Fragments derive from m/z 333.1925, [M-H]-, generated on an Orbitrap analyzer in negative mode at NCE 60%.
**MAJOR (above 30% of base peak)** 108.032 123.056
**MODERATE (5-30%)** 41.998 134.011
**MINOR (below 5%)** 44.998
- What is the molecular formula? C17H26N4O3
- Annotated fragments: 134.011 C6H2N2O2-, 123.056 C6H7N2O-, 108.032 C5H4N2O-, 41.998 CNO-
- Deduced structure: COc1cc(NC(=O)N2CCN(C3CCOCC3)CC2C)ccn1
